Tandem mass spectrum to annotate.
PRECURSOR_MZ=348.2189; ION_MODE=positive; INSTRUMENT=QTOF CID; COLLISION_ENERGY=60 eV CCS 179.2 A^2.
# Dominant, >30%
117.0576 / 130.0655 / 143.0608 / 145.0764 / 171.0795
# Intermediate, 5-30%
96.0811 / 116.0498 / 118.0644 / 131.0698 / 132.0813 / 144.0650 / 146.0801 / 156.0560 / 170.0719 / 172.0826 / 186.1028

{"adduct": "[M+H]+", "formula": "C21H25N5", "smiles": "c12cccc(C)c1ncnc2N(C)CC1CCN(C)C1c1cccnc1"}
